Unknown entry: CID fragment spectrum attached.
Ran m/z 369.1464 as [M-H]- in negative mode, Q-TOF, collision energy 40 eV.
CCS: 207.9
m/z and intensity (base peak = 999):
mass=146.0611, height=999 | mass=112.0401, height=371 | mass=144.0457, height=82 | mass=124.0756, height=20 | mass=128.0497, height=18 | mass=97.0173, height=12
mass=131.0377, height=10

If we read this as [M-H]-, the neutral should be 369.1464 + 1.0073 = 370.1537 Da.
86 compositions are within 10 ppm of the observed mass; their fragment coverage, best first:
C13H22N8O3S +0.3 ppm, 100%
C17H23FN2O6 -0.9 ppm, 100%
C21H18N6O -1.4 ppm, 100%
C20H22N2O5 +2.2 ppm, 100%
C15H23ClN6O3 +4.5 ppm, 100%
Coverage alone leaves C20H22N2O5 and C21H18N6O tied. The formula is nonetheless C20H22N2O5 (+2.2 ppm, RDBE 11).
Taking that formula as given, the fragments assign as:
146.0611 C9H8NO-, loss of C11H13NO4
144.0457 C9H6NO-, loss of C11H15NO4
112.0401 C5H6NO2-, loss of C15H15NO3
Substructure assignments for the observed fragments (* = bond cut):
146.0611 *N1C(=O)CCc2ccccc21
144.0457 *N1C(=O)CCc2ccccc21
The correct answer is 2-methyl-5-{[N-methyl-3-(2-oxo-1,2,3,4-tetrahydroquinolin-1-yl)propanamido]methyl}furan-3-carboxylic acid, C20H22N2O5, SMILES N(C)(Cc1cc(C(=O)O)c(C)o1)C(=O)CCN1C(=O)CCc2ccccc21.
